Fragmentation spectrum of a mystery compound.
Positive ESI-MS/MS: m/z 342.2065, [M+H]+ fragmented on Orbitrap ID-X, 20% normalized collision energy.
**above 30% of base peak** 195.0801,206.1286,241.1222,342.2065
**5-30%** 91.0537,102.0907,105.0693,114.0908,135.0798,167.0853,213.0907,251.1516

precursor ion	C21H28NO3+
fragments	241.1222 C16H17O2+; 213.0907 C14H13O2+; 195.0801 C14H11O+; 167.0853 C13H11+; 135.0798 C9H11O+; 114.0908 C6H12NO+; 105.0693 C8H9+; 91.0537 C7H7+
formula	C21H27NO3
groups	secondary amine, benzene ring
smiles	c1(COc2c(CNCC3CCCO3)cccc2OCC)ccccc1
name	1-[2-(benzyloxy)-3-ethoxyphenyl]-N-(tetrahydrofuran-2-ylmethyl)methanamine
